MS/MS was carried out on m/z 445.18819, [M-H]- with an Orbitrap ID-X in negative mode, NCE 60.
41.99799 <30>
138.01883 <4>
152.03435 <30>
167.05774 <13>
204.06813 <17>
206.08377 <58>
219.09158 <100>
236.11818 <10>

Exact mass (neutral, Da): 446.1954. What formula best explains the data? C25H26N4O4. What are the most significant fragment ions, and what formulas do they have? 236.11818 C15H14N3-, 41.99799 CNO-. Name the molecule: 1-[2-(1H-INDOL-3-YL)-2-(PYRIDIN-3-YL)ETHYL]-3-(3,4,5-TRIMETHOXYPHENYL)UREA. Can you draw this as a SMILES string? COc1cc(NC(=O)NCC(c2cccnc2)c2c[nH]c3ccccc23)cc(OC)c1OC.
